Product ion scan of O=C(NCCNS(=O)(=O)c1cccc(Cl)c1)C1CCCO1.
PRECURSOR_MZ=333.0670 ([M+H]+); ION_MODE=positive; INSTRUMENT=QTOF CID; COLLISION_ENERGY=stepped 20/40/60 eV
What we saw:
strong (>30%): 71.0490 142.0866 235.0308 333.0673
medium (5-30%): 111.0000 174.9627 218.0046 305.0696 315.0576
weak (<5%): 72.0442 156.0908
CCS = 174.0
